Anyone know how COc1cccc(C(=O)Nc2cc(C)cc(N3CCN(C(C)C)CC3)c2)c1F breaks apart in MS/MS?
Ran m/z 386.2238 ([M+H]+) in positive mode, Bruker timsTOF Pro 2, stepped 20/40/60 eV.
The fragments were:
386.2260:100[C22H29FN3O2+] 301.1358:51[C17H18FN2O2+] 153.0352:36[C8H6FO2+] 344.1778:23[C19H23FN3O2+] 150.0920:9 125.0403:5[C7H6FO+] 132.0806:4[C9H10N+] 287.1194:4[C16H16FN2O2+] 286.1119:3[C16H15FN2O2+]
CCS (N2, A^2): 198.5
